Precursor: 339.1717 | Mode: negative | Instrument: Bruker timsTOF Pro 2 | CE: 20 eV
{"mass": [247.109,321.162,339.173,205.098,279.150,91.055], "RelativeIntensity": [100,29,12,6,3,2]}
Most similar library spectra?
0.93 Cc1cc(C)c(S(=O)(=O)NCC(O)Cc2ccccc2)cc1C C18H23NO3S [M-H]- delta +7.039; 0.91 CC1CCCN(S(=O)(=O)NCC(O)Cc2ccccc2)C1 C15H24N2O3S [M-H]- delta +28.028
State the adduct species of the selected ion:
[M-H]-
Formula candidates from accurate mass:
C20H24N2O3 (+0.8 ppm), C15H24F4N2O2 (+4.7 ppm), C15H33ClN2S2 (+4.7 ppm), C13H29N2O6P (+7.8 ppm), C15H30F2N2S2 (-8.4 ppm); 42 CHNOPSFCl formulas within 10 ppm
Which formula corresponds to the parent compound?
C20H24N2O3
What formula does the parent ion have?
C20H23N2O3-
Determine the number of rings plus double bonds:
10
SMILES:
CC(=O)Nc1ccc(C)c(C(=O)NC(C)C(O)Cc2ccccc2)c1
What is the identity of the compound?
5-acetamido-N-(3-hydroxy-4-phenylbutan-2-yl)-2-methylbenzamide
